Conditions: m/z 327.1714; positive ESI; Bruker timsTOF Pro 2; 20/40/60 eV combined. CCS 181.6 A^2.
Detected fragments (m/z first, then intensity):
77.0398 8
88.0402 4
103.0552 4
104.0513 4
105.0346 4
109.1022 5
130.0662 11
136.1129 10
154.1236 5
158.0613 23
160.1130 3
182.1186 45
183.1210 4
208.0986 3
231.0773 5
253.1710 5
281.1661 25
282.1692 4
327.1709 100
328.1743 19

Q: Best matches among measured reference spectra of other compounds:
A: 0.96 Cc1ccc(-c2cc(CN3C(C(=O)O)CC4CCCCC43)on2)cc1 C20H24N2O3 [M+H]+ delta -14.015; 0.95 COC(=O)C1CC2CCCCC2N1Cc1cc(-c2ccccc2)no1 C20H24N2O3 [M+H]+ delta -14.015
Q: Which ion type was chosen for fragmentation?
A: [M+H]+
Q: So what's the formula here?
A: C19H22N2O3
Q: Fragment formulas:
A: 281.1661 C18H21N2O+; 182.1186 C10H16NO2+; 158.0613 C10H8NO+
Q: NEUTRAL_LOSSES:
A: CH2O2 (formic acid (or H2O + CO)) to 281.1661
Q: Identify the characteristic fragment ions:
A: 77.0398 = phenyl
Q: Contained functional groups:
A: carboxylic acid; tertiary amine; benzene ring; pyrrolidine
Q: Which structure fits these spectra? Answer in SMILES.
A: O=C(O)C1CC2CCCCC2N1Cc1cc(-c2ccccc2)no1
